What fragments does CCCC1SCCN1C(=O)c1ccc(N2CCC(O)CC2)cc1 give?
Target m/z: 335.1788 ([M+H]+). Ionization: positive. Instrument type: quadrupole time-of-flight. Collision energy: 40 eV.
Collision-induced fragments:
**s, > 30 %** 335.180 [C18H27N2O2S+], 204.102 [C12H14NO2+], 263.122 [C14H19N2OS+], 132.045 [C8H6NO+], 317.169 [C18H25N2OS+]
**m, 5–30 %** 247.145 [C14H19N2O2+], 146.061 [C9H8NO+], 175.087 [C10H11N2O+], 173.121 [C12H15N+], 186.091 [C12H12NO+], 233.129 [C13H17N2O2+], 229.136, 191.131 [C12H17NO+], 215.119 [C13H15N2O+], 177.115 [C11H15NO+], 277.139 [C15H21N2OS+]
Ion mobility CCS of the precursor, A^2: 191.6
